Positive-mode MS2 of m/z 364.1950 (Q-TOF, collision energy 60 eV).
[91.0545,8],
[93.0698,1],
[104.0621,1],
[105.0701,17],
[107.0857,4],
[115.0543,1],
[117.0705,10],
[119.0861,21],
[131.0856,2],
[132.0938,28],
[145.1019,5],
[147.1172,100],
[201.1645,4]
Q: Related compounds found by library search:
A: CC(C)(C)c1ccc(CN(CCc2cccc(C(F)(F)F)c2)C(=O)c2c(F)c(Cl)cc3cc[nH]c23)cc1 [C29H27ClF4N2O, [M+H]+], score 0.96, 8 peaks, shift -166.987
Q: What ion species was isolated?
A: [M+H]+
Q: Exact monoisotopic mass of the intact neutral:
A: 363.1868
Q: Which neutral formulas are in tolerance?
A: C20H29NO3S (+2.5 ppm), C19H32Cl2FN (-5.1 ppm), C12H28ClF2N5O3 (+7.8 ppm), C17H25N5O4 (-8.1 ppm), C17H31ClFN3S (-9.4 ppm); 41 CHNOPSFCl formulas within 10 ppm
Q: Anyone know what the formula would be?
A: C20H29NO3S
Q: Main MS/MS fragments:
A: 147.1172 C11H15+, 132.0938 C10H12+, 119.0861 C9H11+
Q: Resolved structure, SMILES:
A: CC(C)(C)c1ccc(C2(C(=O)NC3CCS(=O)(=O)C3)CCCC2)cc1
Q: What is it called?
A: 1-(4-tert-butylphenyl)-N-(1,1-dioxo-1lambda6-thiolan-3-yl)cyclopentane-1-carboxamide
